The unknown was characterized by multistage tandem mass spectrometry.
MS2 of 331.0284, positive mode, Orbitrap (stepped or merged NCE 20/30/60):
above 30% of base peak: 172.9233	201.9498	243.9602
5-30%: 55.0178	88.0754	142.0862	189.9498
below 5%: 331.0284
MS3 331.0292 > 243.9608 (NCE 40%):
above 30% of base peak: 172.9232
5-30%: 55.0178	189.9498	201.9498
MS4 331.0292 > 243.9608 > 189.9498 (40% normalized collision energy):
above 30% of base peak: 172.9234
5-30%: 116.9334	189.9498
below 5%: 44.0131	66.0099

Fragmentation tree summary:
C12H16BrN2O4+ -(C4H9NO)-> C8H7BrNO3+ -(C3H2O)-> C5H5BrNO2+
Which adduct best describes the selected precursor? [M+H]+
Elemental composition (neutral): C12H15BrN2O4
Canonical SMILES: O=C(NCCC(=O)N1CCOCC1)c1ccc(Br)o1
